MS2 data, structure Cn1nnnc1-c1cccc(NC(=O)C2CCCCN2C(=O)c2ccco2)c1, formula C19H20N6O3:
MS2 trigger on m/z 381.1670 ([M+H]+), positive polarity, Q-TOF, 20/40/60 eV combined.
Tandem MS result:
m/z: 95.0129 | I: 88 <C5H3O2+> / m/z: 109.0453 | I: 6 / m/z: 160.0758 | I: 2 <C10H10NO+> / m/z: 165.0652 | I: 3 <C8H9N2O2+> / m/z: 178.0865 | I: 100 <C10H12NO2+> /
m/z: 206.0817 | I: 51 <C11H12NO3+>
Ion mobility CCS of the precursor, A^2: 183.5
